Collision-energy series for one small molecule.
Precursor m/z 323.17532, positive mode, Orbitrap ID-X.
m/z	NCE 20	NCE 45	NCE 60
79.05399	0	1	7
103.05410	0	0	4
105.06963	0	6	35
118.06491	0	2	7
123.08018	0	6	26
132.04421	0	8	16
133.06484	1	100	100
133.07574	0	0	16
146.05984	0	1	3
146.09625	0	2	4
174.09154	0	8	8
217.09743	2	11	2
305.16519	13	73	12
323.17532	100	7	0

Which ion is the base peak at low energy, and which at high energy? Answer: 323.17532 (C20H23N2O2+) and 133.06484 (C9H9O+), respectively.
Question: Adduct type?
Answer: [M+H]+
Question: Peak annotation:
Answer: 305.16519 C20H21N2O+, 217.09743 C12H13N2O2+, 133.07574 C8H9N2+, 133.06484 C9H9O+, 132.04421 C8H6NO+, 105.06963 C8H9+
Question: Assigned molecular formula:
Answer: C20H22N2O2
Question: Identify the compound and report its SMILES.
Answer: Cc1cc(C)cc(C(=O)Nc2cccc(N3CCCCC3=O)c2)c1
Question: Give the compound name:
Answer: 3,5-dimethyl-N-[3-(2-oxopiperidin-1-yl)phenyl]benzamide
